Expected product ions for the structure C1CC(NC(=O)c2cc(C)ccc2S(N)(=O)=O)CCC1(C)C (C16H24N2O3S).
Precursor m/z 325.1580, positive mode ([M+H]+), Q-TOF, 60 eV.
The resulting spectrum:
Large (above 30% of base peak) at m/z 79.055	89.039	106.066	117.034.
Medium (5-30%) at m/z 69.070	77.039	91.055	134.061	134.991	151.994.
Small (below 5%) at m/z 93.070	107.050	118.033	119.050	153.001.
CCS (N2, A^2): 185.8
